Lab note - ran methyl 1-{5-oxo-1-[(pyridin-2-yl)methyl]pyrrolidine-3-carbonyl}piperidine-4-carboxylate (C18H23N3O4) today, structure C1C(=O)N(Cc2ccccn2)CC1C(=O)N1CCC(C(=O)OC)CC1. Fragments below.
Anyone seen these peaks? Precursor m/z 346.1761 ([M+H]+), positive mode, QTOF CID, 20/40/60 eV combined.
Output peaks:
92.0501 / 50 C6H6N+
93.0576 / 19 C6H7N+
121.0769 / 77 C7H9N2+
144.1029 / 2 C7H14NO2+
203.0819 / 5 C11H11N2O2+
226.1077 / 2 C11H16NO4+
238.1078 / 5 C12H16NO4+
346.1770 / 100 C18H24N3O4+
